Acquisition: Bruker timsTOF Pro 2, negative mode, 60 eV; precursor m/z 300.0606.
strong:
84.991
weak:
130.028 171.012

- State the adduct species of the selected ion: [M-H]-
- Monoisotopic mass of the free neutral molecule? 301.0674
- Candidate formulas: C12H10F3N3O3 (+1.5 ppm), C10H12F5N3S (+2.2 ppm), C9H11F4N3O4 (-2.3 ppm); 48 CHNOPSFCl formulas within 10 ppm
- Empirical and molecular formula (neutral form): C12H10F3N3O3
- Substructures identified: amide, benzene ring, trifluoromethyl
- Proposed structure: Cc1noc(CNC(=O)c2cccc(OC(F)(F)F)c2)n1
- What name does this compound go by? N-[(3-methyl-1,2,4-oxadiazol-5-yl)methyl]-3-(trifluoromethoxy)benzamide
